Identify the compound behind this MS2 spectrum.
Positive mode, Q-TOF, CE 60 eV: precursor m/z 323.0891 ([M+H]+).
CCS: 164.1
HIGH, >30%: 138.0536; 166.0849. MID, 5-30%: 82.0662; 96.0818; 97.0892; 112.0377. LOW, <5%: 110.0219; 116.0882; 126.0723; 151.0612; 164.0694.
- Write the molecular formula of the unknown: C12H14ClF3N4O
- SMILES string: C(=O)(NC1CCC(C(F)(F)F)N(C)C1)c1ncncc1Cl
